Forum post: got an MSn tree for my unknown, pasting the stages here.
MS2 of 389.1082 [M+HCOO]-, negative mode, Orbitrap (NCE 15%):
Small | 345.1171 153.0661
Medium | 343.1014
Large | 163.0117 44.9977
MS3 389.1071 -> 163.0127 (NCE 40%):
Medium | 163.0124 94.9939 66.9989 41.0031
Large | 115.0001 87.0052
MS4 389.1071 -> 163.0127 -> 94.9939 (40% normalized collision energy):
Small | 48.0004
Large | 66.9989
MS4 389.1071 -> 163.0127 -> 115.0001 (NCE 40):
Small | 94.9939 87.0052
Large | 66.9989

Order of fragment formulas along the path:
C15H16F3N4O5- -(C10H14N2O4)-> C5H2F3N2O- -(FHN2)-> C5HF2O-
Question: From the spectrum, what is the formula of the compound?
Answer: C14H15F3N4O3
Question: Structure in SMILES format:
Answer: Cc1noc(C)c1CC(=O)NCCn1nc(C(F)(F)F)ccc1=O
